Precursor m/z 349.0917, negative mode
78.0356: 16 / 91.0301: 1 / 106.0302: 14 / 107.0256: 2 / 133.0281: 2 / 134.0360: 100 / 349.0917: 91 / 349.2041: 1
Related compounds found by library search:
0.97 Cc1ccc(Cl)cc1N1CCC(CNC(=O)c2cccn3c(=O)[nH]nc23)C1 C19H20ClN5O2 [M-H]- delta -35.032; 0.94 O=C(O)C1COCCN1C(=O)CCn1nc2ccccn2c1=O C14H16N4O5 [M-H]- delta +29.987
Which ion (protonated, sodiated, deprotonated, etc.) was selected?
[M-H]-
Predicted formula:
C16H13F3N4O2
Which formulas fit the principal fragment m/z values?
134.0360 C6H4N3O-
Which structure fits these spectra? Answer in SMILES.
CC(NC(=O)c1cccn2c(=O)[nH]nc12)c1cccc(C(F)(F)F)c1
Instrument:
Bruker timsTOF Pro 2
Which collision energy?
stepped 20/40/60 eV
Collision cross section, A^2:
183.8
